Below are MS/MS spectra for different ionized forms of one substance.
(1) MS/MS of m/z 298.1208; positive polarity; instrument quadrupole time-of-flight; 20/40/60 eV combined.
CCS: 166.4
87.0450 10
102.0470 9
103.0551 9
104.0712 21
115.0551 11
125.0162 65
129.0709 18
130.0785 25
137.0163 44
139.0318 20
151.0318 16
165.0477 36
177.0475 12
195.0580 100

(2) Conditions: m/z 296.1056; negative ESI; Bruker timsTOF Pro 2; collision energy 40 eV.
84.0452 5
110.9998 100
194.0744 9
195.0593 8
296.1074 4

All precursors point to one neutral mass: 297.1135 from 298.1208 as [M+H]+, 297.1129 from 296.1056 as [M-H]-.
Question: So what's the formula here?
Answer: C15H20ClNO3
Question: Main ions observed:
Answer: from the [M+H]+ precursor, 195.0580 C11H12ClO+, 165.0477 C10H10Cl+, 137.0163 C8H6Cl+, 130.0785 C10H10+, 125.0162 C7H6Cl+
Question: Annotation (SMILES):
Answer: O=C(O)CCCNC1(c2ccc(Cl)cc2)CCOCC1
